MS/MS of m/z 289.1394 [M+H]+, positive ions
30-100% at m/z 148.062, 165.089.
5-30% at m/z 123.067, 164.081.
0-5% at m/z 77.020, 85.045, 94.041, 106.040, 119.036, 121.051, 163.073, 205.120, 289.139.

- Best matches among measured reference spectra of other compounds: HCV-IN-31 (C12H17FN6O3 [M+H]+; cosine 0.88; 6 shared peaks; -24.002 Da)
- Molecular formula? C11H15F3N6
- Precursor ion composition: C11H16F3N6+
- Any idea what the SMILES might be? CCC(CC(F)(F)F)Nc1nc(N)c2cnn(C)c2n1
- Identified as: 1-methyl-N6-(1,1,1-trifluoropentan-3-yl)-1H-pyrazolo[3,4-d]pyrimidine-4,6-diamine
- Instrument: Bruker timsTOF Pro 2
- CE: 40 eV
- CCS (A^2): 161.2
